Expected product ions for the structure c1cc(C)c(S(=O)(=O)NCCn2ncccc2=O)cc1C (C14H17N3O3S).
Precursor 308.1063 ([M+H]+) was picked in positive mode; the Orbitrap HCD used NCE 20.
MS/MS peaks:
122.0712	236
123.0552	999
137.0583	45
153.0368	107
202.0282	40
308.1059	151
